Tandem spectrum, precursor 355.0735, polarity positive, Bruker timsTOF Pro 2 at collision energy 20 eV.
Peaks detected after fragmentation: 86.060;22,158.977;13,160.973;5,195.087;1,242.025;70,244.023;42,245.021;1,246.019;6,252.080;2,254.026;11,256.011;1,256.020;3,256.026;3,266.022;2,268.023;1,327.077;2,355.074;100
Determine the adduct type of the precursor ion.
[M+H]+
What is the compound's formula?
C15H16Cl2N4O2
Functional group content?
amide, secondary amine, benzene ring, morpholine, pyrazole, aryl chloride
Any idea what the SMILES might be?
N(C(=O)C1CNCCO1)c1ccnn1Cc1cccc(Cl)c1Cl
